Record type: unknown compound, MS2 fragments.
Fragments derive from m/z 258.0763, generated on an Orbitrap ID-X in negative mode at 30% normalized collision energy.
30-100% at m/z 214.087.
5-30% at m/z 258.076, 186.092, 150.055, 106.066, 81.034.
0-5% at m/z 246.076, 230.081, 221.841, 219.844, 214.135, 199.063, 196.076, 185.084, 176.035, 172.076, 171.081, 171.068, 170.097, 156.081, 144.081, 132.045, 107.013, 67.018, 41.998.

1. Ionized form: [M-H]-
2. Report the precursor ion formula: C14H12NO4-
3. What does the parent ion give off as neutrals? CO2 (carbon dioxide) to 214.087
4. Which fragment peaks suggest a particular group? 41.998 = cyanate
5. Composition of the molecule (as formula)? C14H13NO4
6. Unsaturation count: 9
7. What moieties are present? carboxylic acid; amide; benzene ring; furan
8. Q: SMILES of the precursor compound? Cc1cc(NC(=O)c2ccoc2C)ccc1C(=O)O
